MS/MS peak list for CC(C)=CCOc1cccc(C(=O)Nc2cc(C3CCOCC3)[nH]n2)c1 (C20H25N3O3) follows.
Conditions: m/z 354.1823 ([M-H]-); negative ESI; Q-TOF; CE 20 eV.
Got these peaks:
(284.1061, 8) [C15H14N3O3-]
(285.1125, 78) [C15H15N3O3-]
(286.1203, 100) [C15H16N3O3-]
(354.1831, 75) [C20H24N3O3-]
